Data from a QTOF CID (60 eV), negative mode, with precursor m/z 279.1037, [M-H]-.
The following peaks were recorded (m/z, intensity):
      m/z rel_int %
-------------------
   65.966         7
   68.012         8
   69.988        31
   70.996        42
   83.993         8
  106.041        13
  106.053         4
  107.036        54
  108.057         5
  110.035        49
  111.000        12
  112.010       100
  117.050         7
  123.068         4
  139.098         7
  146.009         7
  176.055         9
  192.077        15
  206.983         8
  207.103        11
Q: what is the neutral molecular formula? C11H16N6OS. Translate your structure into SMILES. O=C(Nc1nc(C)cs1)N(C)Cc1nnc(C)n1C.
